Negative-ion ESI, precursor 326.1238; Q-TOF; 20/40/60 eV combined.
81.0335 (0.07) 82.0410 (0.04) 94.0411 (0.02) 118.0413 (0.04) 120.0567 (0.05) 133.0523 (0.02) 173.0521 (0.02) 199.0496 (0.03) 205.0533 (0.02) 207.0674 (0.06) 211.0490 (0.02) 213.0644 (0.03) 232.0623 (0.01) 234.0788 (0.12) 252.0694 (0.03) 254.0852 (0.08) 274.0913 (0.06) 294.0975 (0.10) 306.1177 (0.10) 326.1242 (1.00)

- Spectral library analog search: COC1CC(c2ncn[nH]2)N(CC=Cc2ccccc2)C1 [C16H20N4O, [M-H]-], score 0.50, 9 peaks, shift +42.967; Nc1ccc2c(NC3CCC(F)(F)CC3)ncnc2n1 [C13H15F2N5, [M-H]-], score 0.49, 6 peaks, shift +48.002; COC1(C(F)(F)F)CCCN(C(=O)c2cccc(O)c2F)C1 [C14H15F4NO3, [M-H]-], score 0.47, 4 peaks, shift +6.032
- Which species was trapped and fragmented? [M-H]-
- Formulas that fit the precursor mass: C14H16F3N5O (+1.2 ppm), C11H23ClFN5OS (+4.6 ppm), C14H19F2N5S (-5.6 ppm); 42 CHNOPSFCl formulas within 10 ppm
- What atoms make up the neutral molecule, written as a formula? C14H16F3N5O
- Name: 2-{[(2S,4R)-4-methoxy-2-(1H-1,2,4-triazol-5-yl)pyrrolidin-1-yl]methyl}-5-(trifluoromethyl)pyridine
- Resolved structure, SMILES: C(F)(F)(F)c1ccc(CN2CC(OC)CC2c2ncn[nH]2)nc1
